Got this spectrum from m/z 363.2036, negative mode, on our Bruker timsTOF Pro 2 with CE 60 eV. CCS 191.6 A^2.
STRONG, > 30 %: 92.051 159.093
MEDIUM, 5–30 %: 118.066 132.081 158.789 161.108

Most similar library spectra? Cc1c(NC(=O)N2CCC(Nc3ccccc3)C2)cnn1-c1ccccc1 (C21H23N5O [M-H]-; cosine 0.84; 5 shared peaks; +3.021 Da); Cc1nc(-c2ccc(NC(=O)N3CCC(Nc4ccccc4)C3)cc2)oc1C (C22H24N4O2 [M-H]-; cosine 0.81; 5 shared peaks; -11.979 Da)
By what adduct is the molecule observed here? [M+HCOO]-
Monoisotopic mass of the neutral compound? 318.2056
Formula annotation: C17H26N4O2
Structure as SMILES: CC(C)C(=O)NCCNC(=O)N1CCC(Nc2ccccc2)C1
